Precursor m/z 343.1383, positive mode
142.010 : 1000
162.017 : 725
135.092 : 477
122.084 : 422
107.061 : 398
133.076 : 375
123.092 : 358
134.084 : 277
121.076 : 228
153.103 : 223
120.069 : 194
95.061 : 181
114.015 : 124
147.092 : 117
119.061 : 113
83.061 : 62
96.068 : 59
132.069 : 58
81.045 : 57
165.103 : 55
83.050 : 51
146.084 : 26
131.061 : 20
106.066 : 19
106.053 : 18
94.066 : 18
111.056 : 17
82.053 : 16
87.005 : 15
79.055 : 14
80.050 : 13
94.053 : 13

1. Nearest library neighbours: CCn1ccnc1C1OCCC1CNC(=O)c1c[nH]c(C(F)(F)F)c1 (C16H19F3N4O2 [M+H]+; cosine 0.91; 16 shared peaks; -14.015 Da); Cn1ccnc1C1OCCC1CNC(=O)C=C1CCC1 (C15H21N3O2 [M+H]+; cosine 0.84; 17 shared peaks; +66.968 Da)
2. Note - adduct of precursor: [M+H]+
3. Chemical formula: C15H17F3N4O2
4. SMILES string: Cn1ccnc1C1OCCC1CNC(=O)c1c[nH]c(C(F)(F)F)c1
5. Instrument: Bruker timsTOF Pro 2
6. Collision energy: 60 eV
7. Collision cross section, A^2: 178.2
